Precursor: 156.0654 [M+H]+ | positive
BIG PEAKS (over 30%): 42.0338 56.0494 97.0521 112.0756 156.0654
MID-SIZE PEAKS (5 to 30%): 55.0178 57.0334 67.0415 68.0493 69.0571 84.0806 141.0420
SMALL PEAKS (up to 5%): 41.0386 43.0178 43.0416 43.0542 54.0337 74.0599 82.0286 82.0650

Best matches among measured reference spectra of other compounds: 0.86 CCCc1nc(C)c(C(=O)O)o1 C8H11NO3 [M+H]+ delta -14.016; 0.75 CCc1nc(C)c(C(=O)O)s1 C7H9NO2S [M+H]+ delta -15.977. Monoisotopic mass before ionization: 155.0582. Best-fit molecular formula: C7H9NO3. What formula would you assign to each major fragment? 141.0420 C6H7NO3+, 112.0756 C6H10NO+, 97.0521 C5H7NO+, 84.0806 C5H10N+, 69.0571 C4H7N+, 68.0493 C4H6N+, 67.0415 C4H5N+, 56.0494 C3H6N+. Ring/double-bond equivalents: 4. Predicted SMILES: c1(CC)nc(C)c(C(=O)O)o1. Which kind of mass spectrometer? Orbitrap ID-X. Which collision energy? NCE 45%.
